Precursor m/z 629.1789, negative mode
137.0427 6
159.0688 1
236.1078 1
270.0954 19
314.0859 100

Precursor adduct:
[2M-H]-
Give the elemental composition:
C17H17NO3S
Report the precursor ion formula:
C34H33N2O6S2-
Top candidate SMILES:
Cc1ccc(C2CC2C(=O)NCc2cccc(C(=O)O)c2)s1
Instrument:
Bruker timsTOF Pro 2
CE:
40 eV
Collision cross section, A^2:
260.9
